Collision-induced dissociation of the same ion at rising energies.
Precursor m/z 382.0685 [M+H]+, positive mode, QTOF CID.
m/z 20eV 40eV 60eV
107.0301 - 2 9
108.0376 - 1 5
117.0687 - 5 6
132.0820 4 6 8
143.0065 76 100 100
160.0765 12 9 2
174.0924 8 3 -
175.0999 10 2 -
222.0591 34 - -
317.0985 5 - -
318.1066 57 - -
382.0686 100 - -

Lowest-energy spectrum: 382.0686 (C18H18ClFNO3S+) on top. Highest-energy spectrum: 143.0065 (C7H5ClF+) on top.
{"fragments": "143.0065 C7H5ClF+", "formula": "C18H17ClFNO3S", "smiles": "O=C(CS(=O)(=O)Cc1c(F)cccc1Cl)N1CCc2ccccc2C1"}
